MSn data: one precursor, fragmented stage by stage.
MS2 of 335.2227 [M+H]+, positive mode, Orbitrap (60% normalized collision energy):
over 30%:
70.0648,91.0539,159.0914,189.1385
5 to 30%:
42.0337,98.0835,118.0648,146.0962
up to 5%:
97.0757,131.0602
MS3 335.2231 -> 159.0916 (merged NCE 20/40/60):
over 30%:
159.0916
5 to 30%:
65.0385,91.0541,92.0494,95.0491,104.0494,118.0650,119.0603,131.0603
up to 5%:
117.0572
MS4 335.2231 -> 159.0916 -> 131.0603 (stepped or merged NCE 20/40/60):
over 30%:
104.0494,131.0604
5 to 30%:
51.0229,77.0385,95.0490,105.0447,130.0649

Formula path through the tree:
C21H27N4+ -(C11H16N2)-> C10H11N2+ -(C2H4)-> C8H7N2+
Formula: C21H26N4
Smiles: CCn1c(CN2CCN(Cc3ccccc3)CC2)nc2ccccc21
